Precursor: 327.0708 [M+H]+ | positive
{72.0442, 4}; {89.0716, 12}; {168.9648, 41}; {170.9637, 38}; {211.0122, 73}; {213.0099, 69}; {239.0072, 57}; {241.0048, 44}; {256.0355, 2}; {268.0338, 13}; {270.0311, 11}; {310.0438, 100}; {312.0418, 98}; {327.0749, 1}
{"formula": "C14H19BrN2O2", "fragments": "310.0438 C14H17BrNO2+; 268.0338 C12H15BrNO+; 239.0072 C11H12BrO+; 211.0122 C10H12Br+; 168.9648 C7H6Br+; 89.0716 C3H9N2O+; 72.0442 C3H6NO+", "groups": "amide, benzene ring, aryl bromide", "smiles": "CCC(Cc1ccccc1Br)C(=O)NCCC(N)=O", "instrument": "Bruker timsTOF Pro 2", "collision_energy": "20 eV", "ccs": "162.1"}
